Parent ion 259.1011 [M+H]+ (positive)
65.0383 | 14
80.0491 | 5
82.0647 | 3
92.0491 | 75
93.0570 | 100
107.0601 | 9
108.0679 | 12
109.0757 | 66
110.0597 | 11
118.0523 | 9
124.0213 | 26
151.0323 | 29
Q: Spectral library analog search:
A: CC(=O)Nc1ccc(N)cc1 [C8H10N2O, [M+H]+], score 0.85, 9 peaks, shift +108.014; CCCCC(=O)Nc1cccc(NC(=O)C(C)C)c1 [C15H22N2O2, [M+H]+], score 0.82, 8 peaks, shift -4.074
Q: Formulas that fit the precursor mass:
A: C13H14N4S (-0.4 ppm), C11H16FN2O2P (+1.9 ppm), C10H12F2N4O2 (+3.8 ppm), C10H15FN4OS (-4.8 ppm), C12H18O4S (+4.8 ppm); 12 CHNOPSFCl formulas within 5 ppm
Q: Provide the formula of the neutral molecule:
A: C13H14N4S
Q: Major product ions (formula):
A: 151.0323 C7H7N2S+, 109.0757 C6H9N2+, 108.0679 C6H8N2+, 93.0570 C6H7N+, 92.0491 C6H6N+
Q: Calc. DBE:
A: 9
Q: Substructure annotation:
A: aniline nitrogen; thiol; benzene ring
Q: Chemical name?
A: 1,3-bis(4-aminophenyl)thiourea
Q: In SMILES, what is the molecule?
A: c1(N=C(S)Nc2ccc(N)cc2)ccc(N)cc1
Q: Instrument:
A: Orbitrap ID-X
Q: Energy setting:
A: NCE 60%
